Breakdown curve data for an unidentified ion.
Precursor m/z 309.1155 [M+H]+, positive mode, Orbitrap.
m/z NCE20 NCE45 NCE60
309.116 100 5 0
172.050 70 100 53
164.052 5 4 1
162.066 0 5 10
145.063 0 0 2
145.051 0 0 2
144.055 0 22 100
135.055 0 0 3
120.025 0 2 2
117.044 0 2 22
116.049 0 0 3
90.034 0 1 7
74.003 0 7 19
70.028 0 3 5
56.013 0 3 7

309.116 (C14H15F2N4O2+) rules the low-energy spectrum, and 144.055 (C8H6N3+) rules the high-energy one.
Question: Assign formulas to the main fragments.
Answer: 172.050 C9H6N3O+; 144.055 C8H6N3+
Question: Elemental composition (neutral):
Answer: C14H14F2N4O2
Question: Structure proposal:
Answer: O=C(c1ccc(-c2ncn[nH]2)cc1)N1CCOC(C(F)F)C1
